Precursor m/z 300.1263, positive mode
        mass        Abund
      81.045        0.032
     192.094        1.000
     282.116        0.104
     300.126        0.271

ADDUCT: [M+H]+
FORMULA: C15H14FN5O
PRECURSOR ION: C15H15FN5O+
NEUTRAL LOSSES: H2O (water) to 282.116
SMILES: Cc1cc(NC(=O)Cc2ccn[nH]2)nn1-c1cccc(F)c1
INSTRUMENT: Bruker timsTOF Pro 2
COLLISION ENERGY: 20 eV
CCS: 170.6
